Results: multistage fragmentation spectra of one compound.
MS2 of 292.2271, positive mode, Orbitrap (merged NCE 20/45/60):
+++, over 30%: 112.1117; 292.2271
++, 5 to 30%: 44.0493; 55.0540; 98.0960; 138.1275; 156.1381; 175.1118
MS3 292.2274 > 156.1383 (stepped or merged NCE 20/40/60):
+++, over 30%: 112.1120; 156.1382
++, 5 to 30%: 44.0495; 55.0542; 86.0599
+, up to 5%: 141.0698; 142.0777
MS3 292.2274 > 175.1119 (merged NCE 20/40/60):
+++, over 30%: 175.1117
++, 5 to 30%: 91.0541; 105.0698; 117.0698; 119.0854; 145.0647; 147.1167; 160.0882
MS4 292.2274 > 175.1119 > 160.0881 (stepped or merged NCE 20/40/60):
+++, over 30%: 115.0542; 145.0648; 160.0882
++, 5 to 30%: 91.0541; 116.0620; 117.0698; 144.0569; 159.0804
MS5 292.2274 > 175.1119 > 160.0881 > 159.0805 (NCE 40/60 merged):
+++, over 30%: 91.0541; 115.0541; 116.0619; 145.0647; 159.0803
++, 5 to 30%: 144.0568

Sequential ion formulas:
C18H30NO2+ -(C9H12O)-> C9H18NO+
C18H30NO2+ -(C6H15NO)-> C12H15O+ -(CH3)-> C11H12O+ -(H)-> C11H11O+
{"adduct": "[M+H]+", "formula": "C18H29NO2", "name": "3-(2-Methyl-1-piperidyl)-1-(2,3,5-trimethylphenoxy)-2-propanol", "smiles": "Cc1cc(C)c(C)c(OCC(O)CN2CCCCC2C)c1"}
